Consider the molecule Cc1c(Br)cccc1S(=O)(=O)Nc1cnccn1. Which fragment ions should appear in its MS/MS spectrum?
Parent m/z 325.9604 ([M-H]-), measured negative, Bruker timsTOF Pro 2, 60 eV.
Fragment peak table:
medium (5–30 %): 94.0410 / 92.0252. tall (> 30 %): 78.9196.
CCS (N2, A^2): 158.2
